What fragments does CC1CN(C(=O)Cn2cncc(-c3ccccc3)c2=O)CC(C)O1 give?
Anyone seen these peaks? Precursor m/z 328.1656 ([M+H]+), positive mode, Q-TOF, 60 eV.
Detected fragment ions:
MAJOR (over 30%): 91.0550, 118.0658 [C8H8N+], 128.1077 [C7H14NO+]. MODERATE (5 to 30%): 70.0661 [C4H8N+], 103.0549, 110.0972 [C7H12N+], 117.0578, 130.0658.
Ion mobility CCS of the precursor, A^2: 186.9
